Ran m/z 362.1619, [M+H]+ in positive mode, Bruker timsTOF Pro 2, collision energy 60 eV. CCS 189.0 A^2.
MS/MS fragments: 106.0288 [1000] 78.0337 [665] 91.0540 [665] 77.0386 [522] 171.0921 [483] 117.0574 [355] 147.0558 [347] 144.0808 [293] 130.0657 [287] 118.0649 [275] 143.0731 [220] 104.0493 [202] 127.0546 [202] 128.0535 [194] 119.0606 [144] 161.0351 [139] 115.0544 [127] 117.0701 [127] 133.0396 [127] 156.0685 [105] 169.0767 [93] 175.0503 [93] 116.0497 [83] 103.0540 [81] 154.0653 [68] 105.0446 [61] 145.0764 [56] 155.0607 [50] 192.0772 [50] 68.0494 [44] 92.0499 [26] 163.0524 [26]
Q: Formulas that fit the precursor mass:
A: C10H28N5O5PS (-0.7 ppm), C20H19N5O2 (+2.1 ppm), C18H29Cl2NO2 (-8.1 ppm); 66 CHNOPSFCl formulas within 10 ppm
Q: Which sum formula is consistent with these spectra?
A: C20H19N5O2
Q: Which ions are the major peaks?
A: 171.0921 C11H11N2+; 161.0351 C8H5N2O2+; 156.0685 C10H8N2+; 147.0558 C8H7N2O+; 133.0396 C7H5N2O+; 119.0606 C7H7N2+; 78.0337 C5H4N+; 77.0386 C6H5+
Q: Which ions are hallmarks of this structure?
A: 77.0386 = phenyl
Q: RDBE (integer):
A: 14
Q: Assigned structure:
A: c1(C)noc2nc(C)cc(C(=O)NCCc3ccn(-c4ccccc4)n3)c12
Q: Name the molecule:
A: 3,6-dimethyl-N-[2-(1-phenyl-1H-pyrazol-3-yl)ethyl]-[1,2]oxazolo[5,4-b]pyridine-4-carboxamide
